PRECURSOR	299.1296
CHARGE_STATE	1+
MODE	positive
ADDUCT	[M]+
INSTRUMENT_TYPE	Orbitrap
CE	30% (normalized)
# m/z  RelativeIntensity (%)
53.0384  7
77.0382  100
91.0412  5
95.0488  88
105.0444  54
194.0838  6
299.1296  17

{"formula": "C19H15N4+", "precursor_ion": "C19H15N4+", "fragments": "77.0382 C6H5+", "diagnostic_ions": "77.0382 = phenyl", "name": "Triphenyltetrazolium", "smiles": "c1ccc(-c2nn(-c3ccccc3)[n+](-c3ccccc3)n2)cc1"}
